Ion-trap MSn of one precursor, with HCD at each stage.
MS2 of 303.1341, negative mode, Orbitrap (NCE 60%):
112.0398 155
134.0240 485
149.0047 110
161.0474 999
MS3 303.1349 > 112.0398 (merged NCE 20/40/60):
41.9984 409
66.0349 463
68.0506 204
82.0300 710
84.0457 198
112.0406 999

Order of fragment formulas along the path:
C16H19N2O4- -(C11H13NO2)-> C5H6NO2-
1. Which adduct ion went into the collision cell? [M-H]-
2. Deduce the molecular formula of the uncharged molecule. C16H20N2O4
3. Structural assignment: CCCCOc1ccc(NC(=O)N2CC3CC2C(=O)O3)cc1
